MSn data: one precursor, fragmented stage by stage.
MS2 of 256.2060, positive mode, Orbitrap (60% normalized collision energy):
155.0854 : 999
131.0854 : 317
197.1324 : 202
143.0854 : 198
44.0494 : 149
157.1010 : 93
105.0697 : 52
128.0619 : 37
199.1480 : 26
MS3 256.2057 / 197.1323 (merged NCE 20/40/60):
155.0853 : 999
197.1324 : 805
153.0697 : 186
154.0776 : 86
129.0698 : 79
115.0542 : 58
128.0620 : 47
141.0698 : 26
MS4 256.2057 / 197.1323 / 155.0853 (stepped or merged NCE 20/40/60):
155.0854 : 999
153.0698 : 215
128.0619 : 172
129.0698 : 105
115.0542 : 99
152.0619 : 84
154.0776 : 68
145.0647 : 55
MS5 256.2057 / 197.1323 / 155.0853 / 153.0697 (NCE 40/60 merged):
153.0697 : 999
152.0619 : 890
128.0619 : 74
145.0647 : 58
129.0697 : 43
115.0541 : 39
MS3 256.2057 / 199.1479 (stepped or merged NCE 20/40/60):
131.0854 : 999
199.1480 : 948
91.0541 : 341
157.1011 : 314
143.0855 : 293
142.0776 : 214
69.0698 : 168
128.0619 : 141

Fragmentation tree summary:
C18H26N+, minus C3H9N gives C15H17+, minus C3H6 gives C12H11+, minus H2 gives C12H9+
C18H26N+, minus C3H7N gives C15H19+
Which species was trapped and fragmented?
[M+H]+
Identify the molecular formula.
C18H25N
What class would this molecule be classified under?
Alkaloids and derivatives > Morphinans
Structure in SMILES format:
Cc1ccc2c(c1)C13CCCCC1C(C2)N(C)CC3
Structure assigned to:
N,3-Dimethylmorphinan
